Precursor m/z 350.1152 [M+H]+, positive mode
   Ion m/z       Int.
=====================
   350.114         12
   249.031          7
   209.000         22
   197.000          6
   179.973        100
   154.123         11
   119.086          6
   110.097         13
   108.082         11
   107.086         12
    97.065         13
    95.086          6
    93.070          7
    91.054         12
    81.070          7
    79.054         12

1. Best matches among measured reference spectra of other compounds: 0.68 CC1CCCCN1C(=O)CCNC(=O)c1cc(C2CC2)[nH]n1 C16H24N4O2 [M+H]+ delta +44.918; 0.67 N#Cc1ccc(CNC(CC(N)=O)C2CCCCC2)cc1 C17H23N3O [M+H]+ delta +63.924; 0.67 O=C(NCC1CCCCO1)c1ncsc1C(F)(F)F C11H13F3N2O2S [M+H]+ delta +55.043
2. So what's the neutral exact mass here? 349.1072
3. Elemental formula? C14H18F3N3O2S
4. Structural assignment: NCC1CN(C(=O)c2csc(C(F)(F)F)n2)CC12CCOCC2
5. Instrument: Bruker timsTOF Pro 2
6. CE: 40 eV
7. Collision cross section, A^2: 174.8
